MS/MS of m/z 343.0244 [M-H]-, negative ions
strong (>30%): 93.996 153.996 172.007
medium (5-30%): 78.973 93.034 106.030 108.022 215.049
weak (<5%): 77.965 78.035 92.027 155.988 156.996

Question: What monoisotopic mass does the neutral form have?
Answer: 344.0312
Question: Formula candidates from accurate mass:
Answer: C10H14F2N2O5S2 (+1.3 ppm), C18H8ClF3N2 (-3.3 ppm), C21H12OS2 (-3.7 ppm), C11H5ClN10O2 (+9.1 ppm), C12H10ClF5N2O2 (-9.9 ppm); 137 CHNOPSFCl formulas within 10 ppm
Question: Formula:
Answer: C10H14F2N2O5S2
Question: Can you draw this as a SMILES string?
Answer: CS(=O)(=O)NCCNS(=O)(=O)c1ccccc1OC(F)F
Question: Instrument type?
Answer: Bruker timsTOF Pro 2
Question: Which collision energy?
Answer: 60 eV
Question: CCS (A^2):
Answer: 164.9
